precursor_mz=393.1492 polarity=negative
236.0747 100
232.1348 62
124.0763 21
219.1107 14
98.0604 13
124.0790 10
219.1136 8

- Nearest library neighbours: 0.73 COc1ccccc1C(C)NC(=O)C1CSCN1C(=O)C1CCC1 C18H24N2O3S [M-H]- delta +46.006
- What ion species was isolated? [M+HCOO]-
- Candidate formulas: C18H24N2O3S (+0.7 ppm), C15H22F2N2O5 (+3.8 ppm), C15H22F6O2 (-4.0 ppm); 65 CHNOPSFCl formulas within 10 ppm
- Write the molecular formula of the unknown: C18H24N2O3S
- Canonical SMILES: O=C(NCCc1ccc(OC)cc1)C1CSCN1C(=O)C1CCC1
- MS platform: Bruker timsTOF Pro 2
- Energy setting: 40 eV
- Collision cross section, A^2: 192.2
